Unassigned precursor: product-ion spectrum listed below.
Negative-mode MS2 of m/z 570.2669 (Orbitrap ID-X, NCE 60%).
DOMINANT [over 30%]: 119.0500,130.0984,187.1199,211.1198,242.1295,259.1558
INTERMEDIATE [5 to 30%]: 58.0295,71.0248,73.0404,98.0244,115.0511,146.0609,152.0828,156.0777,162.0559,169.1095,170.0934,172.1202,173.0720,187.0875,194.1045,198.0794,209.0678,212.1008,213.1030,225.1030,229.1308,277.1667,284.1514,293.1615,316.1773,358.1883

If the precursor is [M+HCOO]-, then M = 570.2669 - 44.9982 = 525.2687 Da.
Within 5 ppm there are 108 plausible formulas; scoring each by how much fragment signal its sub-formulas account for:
C27H36FN7OS +0.2 ppm, 100%
C26H38ClF2N5O2 +0.9 ppm, 100%
C29H40ClN5S -1.1 ppm, 97%
C25H38F2N5O3P +1.3 ppm, 100%
C26H35N7O5 -2.4 ppm, 100%
Tie-break: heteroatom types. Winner C26H35N7O5 (-2.4 ppm, RDBE 13); runner-up C27H36FN7OS needs more element kinds.
Subformula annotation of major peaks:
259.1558 C14H19N4O-, loss of C13H17N3O6
242.1295 C14H16N3O-, loss of C13H20N4O6
211.1198 C9H15N4O2-, loss of C18H21N3O5
187.1199 C7H15N4O2-, loss of C20H21N3O5
162.0559 C9H8NO2-, loss of C18H28N6O5
119.0500 C8H7O-, loss of C19H29N7O6
115.0511 C4H7N2O2-, loss of C23H29N5O5
Each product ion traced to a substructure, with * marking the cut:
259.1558 *C(Cc1ccccc1)NC(=O)C(*)CCCN=C(N)N
187.1199 *C(=O)NC(CCCN=C(N)N)C(*)=O
119.0500 *C(*)Cc1ccc(O)cc1
Pretty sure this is DTP3, C26H35N7O5, SMILES N(C(=O)C(CCCN=C(N)N)NC(=O)C(Cc1ccc(O)cc1)NC(C)=O)C(Cc1ccccc1)C(N)=O.
